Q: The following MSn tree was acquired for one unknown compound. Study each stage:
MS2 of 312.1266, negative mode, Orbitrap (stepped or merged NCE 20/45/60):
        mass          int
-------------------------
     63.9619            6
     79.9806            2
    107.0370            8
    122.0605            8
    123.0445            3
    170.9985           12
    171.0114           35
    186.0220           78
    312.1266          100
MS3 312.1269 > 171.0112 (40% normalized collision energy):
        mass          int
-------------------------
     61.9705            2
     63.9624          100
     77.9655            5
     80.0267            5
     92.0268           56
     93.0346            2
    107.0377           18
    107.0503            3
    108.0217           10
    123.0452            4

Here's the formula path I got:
C15H22NO4S- -(C8H15NO)-> C7H7O3S-
Ion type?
[M-H]-
Neutral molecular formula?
C15H23NO4S
Identify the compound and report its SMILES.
COc1cccc(S(=O)(=O)NCC(O)C2CCCCC2)c1
